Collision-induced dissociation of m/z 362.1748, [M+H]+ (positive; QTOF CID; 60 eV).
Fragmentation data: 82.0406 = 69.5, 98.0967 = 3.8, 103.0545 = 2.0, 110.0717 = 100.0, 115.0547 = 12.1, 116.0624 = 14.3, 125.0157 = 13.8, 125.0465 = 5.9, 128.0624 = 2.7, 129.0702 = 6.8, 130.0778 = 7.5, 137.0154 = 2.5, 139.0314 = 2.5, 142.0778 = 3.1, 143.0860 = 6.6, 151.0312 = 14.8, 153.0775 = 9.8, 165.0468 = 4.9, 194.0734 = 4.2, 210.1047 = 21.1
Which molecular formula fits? C18H24ClN5O
Proposed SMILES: CCn1ncnc1CNC(=O)N1CCC(C)(c2cccc(Cl)c2)CC1
